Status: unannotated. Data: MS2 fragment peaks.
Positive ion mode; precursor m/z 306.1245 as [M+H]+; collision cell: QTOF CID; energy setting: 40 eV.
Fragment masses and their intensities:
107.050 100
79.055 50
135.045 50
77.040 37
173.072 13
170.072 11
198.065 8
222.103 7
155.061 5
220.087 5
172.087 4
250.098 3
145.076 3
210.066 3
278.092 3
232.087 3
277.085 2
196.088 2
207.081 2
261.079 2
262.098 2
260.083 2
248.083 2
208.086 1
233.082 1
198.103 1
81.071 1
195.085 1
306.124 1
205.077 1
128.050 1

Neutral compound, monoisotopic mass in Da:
305.1164
Ion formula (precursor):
C18H16N3O2+
MS2 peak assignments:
135.045 C8H7O2+, 107.050 C7H7O+, 79.055 C6H7+
Annotate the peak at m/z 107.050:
C7H7O+
Which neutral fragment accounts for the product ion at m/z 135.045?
C10H9N3
Identify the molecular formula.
C18H15N3O2
Compound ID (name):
2-cyclopropyl-N-[4-(pyrimidin-2-yl)phenyl]furan-3-carboxamide
Predicted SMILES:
O=C(Nc1ccc(-c2ncccn2)cc1)c1ccoc1C1CC1
